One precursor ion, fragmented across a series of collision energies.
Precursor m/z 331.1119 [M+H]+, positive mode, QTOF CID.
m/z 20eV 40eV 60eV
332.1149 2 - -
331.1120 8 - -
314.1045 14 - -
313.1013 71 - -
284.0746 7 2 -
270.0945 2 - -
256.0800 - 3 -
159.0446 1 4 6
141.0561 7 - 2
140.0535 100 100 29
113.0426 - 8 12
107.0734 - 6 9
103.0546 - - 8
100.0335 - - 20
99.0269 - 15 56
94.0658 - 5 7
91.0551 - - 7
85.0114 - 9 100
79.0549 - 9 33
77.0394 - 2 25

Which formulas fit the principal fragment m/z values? 313.1013 C17H17N2O2S+, 140.0535 C7H10NS+, 77.0394 C6H5+. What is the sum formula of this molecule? C17H18N2O3S. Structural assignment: CC(C)c1csc(CNC(=O)c2oc3ccccc3c2CO)n1.
